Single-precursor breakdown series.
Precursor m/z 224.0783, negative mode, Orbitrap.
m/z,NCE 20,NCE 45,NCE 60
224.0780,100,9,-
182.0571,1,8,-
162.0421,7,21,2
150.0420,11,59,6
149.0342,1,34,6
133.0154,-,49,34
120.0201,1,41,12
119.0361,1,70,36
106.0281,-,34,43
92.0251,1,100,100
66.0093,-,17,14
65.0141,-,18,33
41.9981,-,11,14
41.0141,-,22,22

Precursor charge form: [M-H]-
Peak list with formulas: 162.0421 C6H4N5O-, 150.0420 C5H4N5O-, 149.0342 C5H3N5O-, 133.0154 C5HN4O-, 120.0201 C5H2N3O-, 119.0361 C5H3N4-, 106.0281 C4H2N4-, 41.9981 CNO-
So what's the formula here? C8H11N5O3
Identify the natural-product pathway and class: Alkaloids / Pseudoalkaloids / pteridine alkaloids
Identify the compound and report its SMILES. n1c(N)[nH]c2c(ncn2COCCO)c1=O
Assigned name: acyclovir
Which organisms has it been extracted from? Epicoccum nigrum
